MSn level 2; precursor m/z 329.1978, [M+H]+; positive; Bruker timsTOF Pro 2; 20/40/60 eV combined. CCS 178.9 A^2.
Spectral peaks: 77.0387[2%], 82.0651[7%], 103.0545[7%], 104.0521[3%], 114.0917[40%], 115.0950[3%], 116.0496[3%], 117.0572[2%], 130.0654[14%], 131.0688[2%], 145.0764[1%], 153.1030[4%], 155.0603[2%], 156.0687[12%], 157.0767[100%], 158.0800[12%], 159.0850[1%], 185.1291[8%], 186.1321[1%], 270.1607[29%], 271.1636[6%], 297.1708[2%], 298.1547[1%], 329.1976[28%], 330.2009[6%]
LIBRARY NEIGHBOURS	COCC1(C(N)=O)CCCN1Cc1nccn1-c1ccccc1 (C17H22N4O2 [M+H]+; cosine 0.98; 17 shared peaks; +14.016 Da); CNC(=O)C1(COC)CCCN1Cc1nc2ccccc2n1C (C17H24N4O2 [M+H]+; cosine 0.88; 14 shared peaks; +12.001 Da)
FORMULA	C18H24N4O2
PRECURSOR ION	C18H25N4O2+
SMILES	CNC(=O)C1(COC)CCCN1Cc1nccn1-c1ccccc1
NAME	2-(methoxymethyl)-N-methyl-1-[(1-phenyl-1H-imidazol-2-yl)methyl]pyrrolidine-2-carboxamide
